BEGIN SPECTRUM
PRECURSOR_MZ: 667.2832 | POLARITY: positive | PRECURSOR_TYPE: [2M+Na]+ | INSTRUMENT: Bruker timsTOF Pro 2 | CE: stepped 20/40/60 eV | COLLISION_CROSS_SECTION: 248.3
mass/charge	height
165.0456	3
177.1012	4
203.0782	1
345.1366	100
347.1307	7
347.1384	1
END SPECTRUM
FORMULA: C15H22N4O2S
NAME: 1-[(1-cyclopropyl-5-oxopyrrolidin-3-yl)methyl]-3-[(5-ethyl-1,3-thiazol-2-yl)methyl]urea
SMILES: CCc1cnc(CNC(=O)NCC2CC(=O)N(C3CC3)C2)s1
